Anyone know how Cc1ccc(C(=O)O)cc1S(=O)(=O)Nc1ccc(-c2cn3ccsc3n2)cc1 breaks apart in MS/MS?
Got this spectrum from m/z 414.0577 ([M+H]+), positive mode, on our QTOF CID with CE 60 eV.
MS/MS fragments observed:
Abundant (30-100%) at m/z 188.0406 214.0437 [C11H8N3S+] 215.0515.
Less abundant (5-30%) at m/z 131.0601 175.0332 182.0720 187.0329 200.0283 217.0472 289.0673.
Collision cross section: 189.6
